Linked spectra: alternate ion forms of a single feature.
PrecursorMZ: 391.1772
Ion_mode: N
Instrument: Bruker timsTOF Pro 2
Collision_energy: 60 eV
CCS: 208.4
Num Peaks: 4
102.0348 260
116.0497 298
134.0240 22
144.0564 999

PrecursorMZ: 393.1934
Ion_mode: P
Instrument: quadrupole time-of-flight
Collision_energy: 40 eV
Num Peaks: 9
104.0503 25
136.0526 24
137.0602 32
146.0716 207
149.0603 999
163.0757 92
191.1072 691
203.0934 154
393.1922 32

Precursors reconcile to 392.1845 from 391.1772 as [M-H]-, 392.1861 from 393.1934 as [M+H]+.
Formula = C22H24N4O3
Fragments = from the [M+H]+ precursor, 203.0934 C10H11N4O+, 191.1072 C12H15O2+, 163.0757 C10H11O2+, 149.0603 C9H9O2+, 146.0716 C8H8N3+
Smiles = CC(C)C(NC(=O)Cn1cnc(-c2ccccc2)n1)c1ccc2c(c1)OCCO2
